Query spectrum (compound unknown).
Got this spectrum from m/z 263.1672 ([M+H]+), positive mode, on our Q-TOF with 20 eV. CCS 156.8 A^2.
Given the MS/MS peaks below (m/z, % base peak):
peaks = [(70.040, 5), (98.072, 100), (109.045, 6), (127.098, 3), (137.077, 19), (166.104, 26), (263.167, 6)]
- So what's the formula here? C14H19FN4
- Structure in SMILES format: CCn1cnnc1CNC(C)Cc1ccc(F)cc1
